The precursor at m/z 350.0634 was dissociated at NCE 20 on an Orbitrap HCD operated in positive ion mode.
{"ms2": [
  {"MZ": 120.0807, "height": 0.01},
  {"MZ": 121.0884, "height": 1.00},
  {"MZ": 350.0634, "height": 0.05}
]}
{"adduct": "[M+H]+", "candidate_formulas": "C10H18F2NO6PS (+0.2 ppm), C14H15Cl2F2N3O (+0.3 ppm), C15H15N3O3S2 (+1.8 ppm), C9H13Cl2N9O2 (-2.3 ppm); 57 CHNOPSFCl formulas within 5 ppm", "formula": "C15H15N3O3S2", "rdbe": "10", "smiles": "Cc1cccc(N(C)S(=O)(=O)c2ccsc2-c2nc(C)no2)c1"}
